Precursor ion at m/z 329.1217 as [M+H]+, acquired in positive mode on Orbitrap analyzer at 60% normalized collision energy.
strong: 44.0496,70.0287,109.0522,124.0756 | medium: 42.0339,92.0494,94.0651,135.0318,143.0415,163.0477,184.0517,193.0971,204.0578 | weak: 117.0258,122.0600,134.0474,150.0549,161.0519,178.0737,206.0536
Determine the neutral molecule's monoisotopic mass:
328.1147
Assign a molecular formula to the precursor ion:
C14H16F3N4O2+
Fragment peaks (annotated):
124.0756 C7H10NO+, 70.0287 C3H4NO+, 44.0496 C2H6N+
Give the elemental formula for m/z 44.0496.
C2H6N+
The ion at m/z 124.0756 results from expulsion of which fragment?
C7H6F3N3O
What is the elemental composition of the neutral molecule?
C14H15F3N4O2
Ring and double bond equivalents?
8
What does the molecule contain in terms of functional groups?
methoxy; urea; benzene ring; pyrazole; trifluoromethyl
Please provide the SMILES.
c1ccc(NC(=O)NCCn2ccc(C(F)(F)F)n2)cc1OC
